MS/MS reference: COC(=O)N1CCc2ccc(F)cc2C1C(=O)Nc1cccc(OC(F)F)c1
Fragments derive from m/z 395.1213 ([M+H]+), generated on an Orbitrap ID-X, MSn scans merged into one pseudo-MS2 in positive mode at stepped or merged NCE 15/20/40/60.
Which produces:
# strong [above 30% of base peak]
208.0768 [C11H11FNO2+]
# medium [5-30%]
164.0869 [C10H11FN+] 149.0634 [C9H8FN+] 148.0555 [C9H7FN+] 135.0603 [C9H8F+] 133.0447 [C9H6F+] 42.0338 [C2H4N+]
# weak [below 5%]
236.0717 [C12H11FNO3+] 162.0712 [C10H9FN+] 134.0399 [C8H5FN+] 115.0541 [C9H7+] 108.0368 [C7H5F+] 107.0290 [C7H4F+]
